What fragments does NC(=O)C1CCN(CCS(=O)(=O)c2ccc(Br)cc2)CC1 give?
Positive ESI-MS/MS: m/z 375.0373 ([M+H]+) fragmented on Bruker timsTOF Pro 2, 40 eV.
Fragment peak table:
{96.0813=22 / 110.0967=19 / 111.1041=15 / 138.0917=42 / 141.1021=50 / 275.9689=27 / 330.0150=27 / 358.0110=100}
